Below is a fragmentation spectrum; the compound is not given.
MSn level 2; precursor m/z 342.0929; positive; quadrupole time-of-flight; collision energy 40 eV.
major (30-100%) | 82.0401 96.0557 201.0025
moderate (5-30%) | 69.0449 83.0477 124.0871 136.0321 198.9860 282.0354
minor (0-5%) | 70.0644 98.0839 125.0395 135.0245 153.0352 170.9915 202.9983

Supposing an [M+H]+ ion, M works out to 342.0929 - 1.0073 = 341.0856 Da.
Accurate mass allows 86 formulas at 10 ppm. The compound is C14H16FN3O4S (+3.1 ppm, 8 rings plus double bonds).
Main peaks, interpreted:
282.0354 C11H9FN3O3S+, loss of C3H8O
201.0025 C8H6FO3S+, loss of C6H11N3O
198.9860 C8H4FO3S+, loss of C6H13N3O
124.0871 C6H10N3+, loss of C8H7FO4S
96.0557 C4H6N3+, loss of C10H11FO4S
82.0401 C3H4N3+, loss of C11H13FO4S
69.0449 C3H5N2+, loss of C11H12FNO4S
Substructures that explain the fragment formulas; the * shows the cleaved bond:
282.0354 *C(=O)c1cc(F)c(C)c(S(=O)(=O)Nc2cnn(*)c2)c1
201.0025 *C(=O)c1cc(F)c(C)c(S(*)(=O)=O)c1
198.9860 *C(=O)c1cc(F)c(C)c(S(*)(=O)=O)c1
124.0871 *Nc1cnn(CCC)c1
Pretty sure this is CCCn1cc(NS(=O)(=O)c2cc(C(=O)O)cc(F)c2C)cn1 - formula checks out as C14H16FN3O4S.
